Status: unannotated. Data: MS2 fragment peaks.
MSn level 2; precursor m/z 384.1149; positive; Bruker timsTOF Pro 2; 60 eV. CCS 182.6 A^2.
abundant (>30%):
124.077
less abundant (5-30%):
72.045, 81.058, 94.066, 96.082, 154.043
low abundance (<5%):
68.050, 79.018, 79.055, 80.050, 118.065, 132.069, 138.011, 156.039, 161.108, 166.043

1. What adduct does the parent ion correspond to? [M+H]+
2. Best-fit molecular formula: C17H22ClN3O3S
3. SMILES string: CN(C)S(=O)(=O)c1ccc(CN2CCN(c3ccccc3Cl)CC2)o1
